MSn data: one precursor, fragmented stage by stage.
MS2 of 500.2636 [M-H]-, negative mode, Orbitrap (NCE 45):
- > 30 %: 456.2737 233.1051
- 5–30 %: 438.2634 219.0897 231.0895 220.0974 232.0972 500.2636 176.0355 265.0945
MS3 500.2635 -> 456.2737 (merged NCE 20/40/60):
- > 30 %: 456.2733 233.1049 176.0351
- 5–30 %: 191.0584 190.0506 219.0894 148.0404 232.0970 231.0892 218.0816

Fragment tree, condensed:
C28H38NO7- -(CO2)-> C27H38NO5-
Question: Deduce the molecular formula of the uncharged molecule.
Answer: C28H39NO7
Question: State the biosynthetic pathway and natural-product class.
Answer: Terpenoids; Pseudoalkaloids; Isoindole alkaloids
Question: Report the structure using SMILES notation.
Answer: CC(C)C(C(=O)O)N1Cc2c(cc(O)c3c2OC2(C3)C(C)CCC3C(C)(C)C(O)C(O)CC32C)C1=O
